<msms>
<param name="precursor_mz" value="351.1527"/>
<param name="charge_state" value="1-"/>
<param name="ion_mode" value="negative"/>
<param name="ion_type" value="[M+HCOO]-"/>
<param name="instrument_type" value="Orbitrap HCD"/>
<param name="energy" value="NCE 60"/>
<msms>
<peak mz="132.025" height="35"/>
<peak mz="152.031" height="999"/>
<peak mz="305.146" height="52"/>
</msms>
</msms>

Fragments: 305.146 C17H19F2N2O-, 152.031 C8H4F2N-, 132.025 C8H3FN-
Neutral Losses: CH2O2 (formic acid from the adduct) to 305.146
Formula: C17H20F2N2O
Rdbe: 8
Groups: amide; benzene ring; indole; aryl fluoride
Smiles: CC1(C)CCC(NC(=O)c2cc3c(F)cc(F)cc3[nH]2)CC1
